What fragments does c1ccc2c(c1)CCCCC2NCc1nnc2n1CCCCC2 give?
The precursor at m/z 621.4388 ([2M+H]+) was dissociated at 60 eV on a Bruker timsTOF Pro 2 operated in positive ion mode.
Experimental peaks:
Strong	138.103 [C7H12N3+],167.129 [C8H15N4+]
Medium	145.102 [C11H13+],150.103 [C8H12N3+],311.223 [C19H27N4+]
Weak	117.070 [C9H9+]
